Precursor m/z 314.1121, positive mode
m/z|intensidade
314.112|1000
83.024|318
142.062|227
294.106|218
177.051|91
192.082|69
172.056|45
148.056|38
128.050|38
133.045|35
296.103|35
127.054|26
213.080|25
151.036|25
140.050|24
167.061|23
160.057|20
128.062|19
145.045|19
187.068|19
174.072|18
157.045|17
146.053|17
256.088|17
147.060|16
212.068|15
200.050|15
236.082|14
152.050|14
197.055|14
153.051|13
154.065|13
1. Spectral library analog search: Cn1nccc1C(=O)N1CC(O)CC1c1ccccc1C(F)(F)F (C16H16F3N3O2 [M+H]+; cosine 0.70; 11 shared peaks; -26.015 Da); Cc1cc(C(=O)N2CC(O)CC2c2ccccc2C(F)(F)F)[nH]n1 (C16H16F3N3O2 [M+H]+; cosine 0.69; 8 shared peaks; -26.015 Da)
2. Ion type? [M+H]+
3. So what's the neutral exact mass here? 313.1038
4. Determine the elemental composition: C14H14F3N3O2
5. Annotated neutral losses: FH (hydrogen fluoride) to 294.106
6. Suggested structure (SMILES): Cc1nnc(N2CC(O)CC2c2ccccc2C(F)(F)F)o1
7. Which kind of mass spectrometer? Bruker timsTOF Pro 2
8. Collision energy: stepped 20/40/60 eV
9. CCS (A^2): 161.5
